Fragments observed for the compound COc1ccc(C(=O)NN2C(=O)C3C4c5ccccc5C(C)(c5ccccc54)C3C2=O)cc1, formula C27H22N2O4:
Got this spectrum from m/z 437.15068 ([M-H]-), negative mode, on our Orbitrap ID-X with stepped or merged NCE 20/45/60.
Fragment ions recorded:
96.00842/100 <C4H2NO2-> | 288.10212/32 <C19H14NO2-> | 437.15060/27 <C27H21N2O4-> | 245.05556/24 <C12H9N2O4->
